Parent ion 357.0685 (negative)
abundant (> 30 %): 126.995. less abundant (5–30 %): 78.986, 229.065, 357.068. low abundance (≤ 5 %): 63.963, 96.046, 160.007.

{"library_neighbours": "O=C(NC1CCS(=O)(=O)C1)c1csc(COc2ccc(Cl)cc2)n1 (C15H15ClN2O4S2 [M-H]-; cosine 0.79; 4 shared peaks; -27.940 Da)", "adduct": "[M-H]-", "candidate_formulas": "C15H19ClN2O4S (+1.0 ppm), C21H11FN2O3 (+1.1 ppm), C10H19ClF4N2O3S (+4.7 ppm); 138 CHNOPSFCl formulas within 10 ppm", "formula": "C15H19ClN2O4S", "rdbe": "7", "groups": "sulfone, urea, benzene ring, pyrrolidine, aryl chloride", "smiles": "C1CN(C(=O)NC2CCS(=O)(=O)C2)CC1Oc1ccc(Cl)cc1", "instrument": "Bruker timsTOF Pro 2", "collision_energy": "20/40/60 eV combined", "ccs": "188.4"}
